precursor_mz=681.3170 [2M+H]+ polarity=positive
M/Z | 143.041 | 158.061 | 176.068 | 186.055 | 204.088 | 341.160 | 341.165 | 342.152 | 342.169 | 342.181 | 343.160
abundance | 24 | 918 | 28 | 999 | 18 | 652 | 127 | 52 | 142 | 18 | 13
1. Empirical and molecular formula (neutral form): C18H20N4O3
2. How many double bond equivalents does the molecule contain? 11
3. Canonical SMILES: COc1nc(C(=O)N2CCC3C(C2)NC(=O)N3C)cc2ccccc12
4. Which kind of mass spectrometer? Bruker timsTOF Pro 2
5. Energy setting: 60 eV
6. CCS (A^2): 263.4
